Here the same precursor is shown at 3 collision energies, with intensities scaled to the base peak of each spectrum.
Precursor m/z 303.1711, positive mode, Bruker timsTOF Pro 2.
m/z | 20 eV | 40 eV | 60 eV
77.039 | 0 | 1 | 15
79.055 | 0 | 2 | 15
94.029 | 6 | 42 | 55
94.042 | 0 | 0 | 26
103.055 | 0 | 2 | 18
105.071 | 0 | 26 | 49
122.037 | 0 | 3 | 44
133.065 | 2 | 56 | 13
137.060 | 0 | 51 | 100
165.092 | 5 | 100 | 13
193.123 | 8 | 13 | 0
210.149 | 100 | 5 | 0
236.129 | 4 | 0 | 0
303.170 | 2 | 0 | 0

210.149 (C12H20NO2+) dominates at low energy and 137.060 (C8H9O2+) at high energy.
Question: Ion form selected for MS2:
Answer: [M+H]+
Question: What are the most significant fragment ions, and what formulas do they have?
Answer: 210.149 C12H20NO2+; 193.123 C12H17O2+; 165.092 C10H13O2+; 137.060 C8H9O2+; 133.065 C9H9O+; 122.037 C7H6O2+; 105.071 C8H9+; 103.055 C8H7+
Question: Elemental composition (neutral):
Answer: C17H22N2O3
Question: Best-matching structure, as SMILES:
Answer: CCOc1cc(CCCNC(=O)c2ccc[nH]2)ccc1OC
